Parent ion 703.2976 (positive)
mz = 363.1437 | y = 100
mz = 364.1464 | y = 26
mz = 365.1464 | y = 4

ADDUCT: [2M+Na]+
NEUTRAL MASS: 340.1535
FORMULA: C18H20N4O3
FRAGMENTS: 363.1437 C18H20N4NaO3+
INSTRUMENT: Bruker timsTOF Pro 2
COLLISION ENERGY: 40 eV
CCS: 252.0
